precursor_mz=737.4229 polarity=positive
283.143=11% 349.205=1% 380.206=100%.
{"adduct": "[2M+Na]+", "formula": "C19H27N5O2", "fragments": "380.206 C19H27N5NaO2+", "groups": "amide; alcohol; tertiary amine; benzene ring; piperidine", "smiles": "Cc1ccccc1CNC(=O)CN1CCCC(O)(Cc2nncn2C)C1", "instrument": "Bruker timsTOF Pro 2", "collision_energy": "40 eV", "ccs": "265.9"}
